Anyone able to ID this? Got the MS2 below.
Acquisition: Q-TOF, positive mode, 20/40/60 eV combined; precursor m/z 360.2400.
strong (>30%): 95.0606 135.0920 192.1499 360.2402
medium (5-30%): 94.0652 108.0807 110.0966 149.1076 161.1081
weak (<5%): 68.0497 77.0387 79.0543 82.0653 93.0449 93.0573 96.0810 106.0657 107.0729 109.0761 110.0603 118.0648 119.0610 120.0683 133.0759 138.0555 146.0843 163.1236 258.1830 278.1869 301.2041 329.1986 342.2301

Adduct [M+H]+ -> M = 360.2400 - 1.0073 = 359.2327 Da
We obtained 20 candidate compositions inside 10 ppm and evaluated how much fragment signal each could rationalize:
C19H29N5O2 +1.7 ppm, 100%
C14H27F2N9 -8.4 ppm, 97%
C17H28F3N5 +8.5 ppm, 98%
In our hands C19H29N5O2 and C17H28F3N5 covered the product ions equally; we went with C19H29N5O2 (+1.7 ppm, RDBE 8).
My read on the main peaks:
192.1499 C11H18N3+, loss of C8H12N2O2
161.1081 C10H13N2+, loss of C9H17N3O2
149.1076 C9H13N2+, loss of C10H17N3O2
135.0920 C8H11N2+, loss of C11H19N3O2
120.0683 C7H8N2+, loss of C12H22N3O2
110.0966 C7H12N+, loss of C12H18N4O2
108.0807 C7H10N+, loss of C12H20N4O2
95.0606 C5H7N2+, loss of C14H23N3O2
94.0652 C6H8N+, loss of C13H22N4O2
Suggested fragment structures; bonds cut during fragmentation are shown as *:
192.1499 *CC1CCCN(C)C1c1cnn(C)c1
110.0966 *CC1CCCN(C)C1*
108.0807 *CC1CCCN(C)C1*
95.0606 *C(*)c1cnn(C)c1
It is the C19H29N5O2 compound drawn as Cc1noc(C)c1CC(=O)N(C)CC1CCCN(C)C1c1cnn(C)c1.
